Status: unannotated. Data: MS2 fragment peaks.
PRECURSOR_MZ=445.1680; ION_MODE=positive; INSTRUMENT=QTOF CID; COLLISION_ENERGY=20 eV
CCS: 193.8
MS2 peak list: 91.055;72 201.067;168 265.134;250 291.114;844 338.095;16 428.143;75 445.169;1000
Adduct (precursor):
[M+H]+
Composition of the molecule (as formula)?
C25H21FN4O3
Give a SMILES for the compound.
COc1ccccc1-c1nn(Cc2ccccc2)cc1C(=O)Nc1ccc(F)c(C(N)=O)c1
Common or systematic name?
1-benzyl-N-(3-carbamoyl-4-fluorophenyl)-3-(2-methoxyphenyl)-1H-pyrazole-4-carboxamide
